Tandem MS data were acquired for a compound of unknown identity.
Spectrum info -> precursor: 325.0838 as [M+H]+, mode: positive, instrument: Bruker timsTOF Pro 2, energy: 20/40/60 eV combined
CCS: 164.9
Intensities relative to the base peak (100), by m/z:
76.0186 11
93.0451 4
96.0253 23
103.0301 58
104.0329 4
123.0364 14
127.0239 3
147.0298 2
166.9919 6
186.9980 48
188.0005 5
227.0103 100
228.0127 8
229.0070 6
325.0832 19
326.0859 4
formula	C12H15F3N2O3S
groups	sulfonamide; pyridine; trifluoromethyl
smiles	CC1(NS(=O)(=O)c2cccnc2C(F)(F)F)CCOCC1
